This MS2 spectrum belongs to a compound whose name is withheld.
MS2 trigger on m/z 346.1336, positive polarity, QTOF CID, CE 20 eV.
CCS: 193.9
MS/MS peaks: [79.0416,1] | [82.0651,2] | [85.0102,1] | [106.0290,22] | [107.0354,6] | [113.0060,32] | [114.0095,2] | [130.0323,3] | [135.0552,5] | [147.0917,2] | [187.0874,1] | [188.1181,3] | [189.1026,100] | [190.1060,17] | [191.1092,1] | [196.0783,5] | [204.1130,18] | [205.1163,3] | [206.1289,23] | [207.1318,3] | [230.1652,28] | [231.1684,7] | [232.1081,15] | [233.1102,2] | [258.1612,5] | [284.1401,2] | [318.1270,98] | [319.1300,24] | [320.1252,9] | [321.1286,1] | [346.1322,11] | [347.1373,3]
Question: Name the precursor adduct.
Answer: [M+H]+
Question: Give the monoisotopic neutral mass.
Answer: 345.1259
Question: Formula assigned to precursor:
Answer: C16H20N5O2S+
Question: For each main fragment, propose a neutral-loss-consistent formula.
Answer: 232.1081 C12H14N3O2+, 206.1289 C11H16N3O+, 204.1130 C11H14N3O+, 189.1026 C11H13N2O+, 135.0552 C7H7N2O+, 106.0290 C6H4NO+
Question: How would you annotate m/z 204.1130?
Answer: C11H14N3O+
Question: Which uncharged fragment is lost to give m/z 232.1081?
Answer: C4H6N2S
Question: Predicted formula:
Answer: C16H19N5O2S
Question: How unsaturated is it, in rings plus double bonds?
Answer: 10
Question: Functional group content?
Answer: amide; pyridine; piperidine
Question: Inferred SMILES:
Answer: n1ccc(C(=O)N2CCC(NC(=O)c3snnc3CC)CC2)cc1
